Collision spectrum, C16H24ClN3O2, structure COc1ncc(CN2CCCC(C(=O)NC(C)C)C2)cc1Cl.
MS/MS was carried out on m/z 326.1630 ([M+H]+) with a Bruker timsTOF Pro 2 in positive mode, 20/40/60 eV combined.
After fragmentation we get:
       m/z     I(rel)
=====================
   86.9999       0.29
  114.9948       0.06
  128.0265       0.06
  156.0216       1.00
  169.1340       0.03
  267.0905       0.04
  326.1635       0.84
CCS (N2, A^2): 180.1
